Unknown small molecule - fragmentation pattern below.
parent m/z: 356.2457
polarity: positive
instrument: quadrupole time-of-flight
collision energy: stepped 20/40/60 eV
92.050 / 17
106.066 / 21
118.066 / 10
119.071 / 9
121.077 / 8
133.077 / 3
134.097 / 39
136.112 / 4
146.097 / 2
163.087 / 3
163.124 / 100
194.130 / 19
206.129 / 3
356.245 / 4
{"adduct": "[M+H]+", "neutral_mass": "355.2372", "precursor_ion": "C20H30N5O+", "fragments": "163.124 C10H15N2+, 134.097 C9H12N+, 106.066 C7H8N+", "formula": "C20H29N5O", "rdbe": "9", "groups": "lactam; secondary amine; pyridine; pyrazole", "smiles": "CCCC(NCC1CCC(=O)N(C)C1c1cnn(C)c1)c1cccnc1"}
